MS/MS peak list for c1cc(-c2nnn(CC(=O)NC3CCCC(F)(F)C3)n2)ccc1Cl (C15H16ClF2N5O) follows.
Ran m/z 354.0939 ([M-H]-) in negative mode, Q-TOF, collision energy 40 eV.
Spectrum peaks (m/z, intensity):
135.995;999 151.006;44 179.015;126 180.015;111 193.026;161
